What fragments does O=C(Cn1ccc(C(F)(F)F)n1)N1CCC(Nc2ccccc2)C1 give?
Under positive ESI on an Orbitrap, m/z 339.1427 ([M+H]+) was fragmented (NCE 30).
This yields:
70.0650 999
82.0650 100
94.0651 104
118.0651 187
130.0652 36
132.0808 20
146.0964 58
149.0321 140
157.0759 95
163.1230 67
246.0849 345
299.1305 97
311.1114 65
339.1423 219
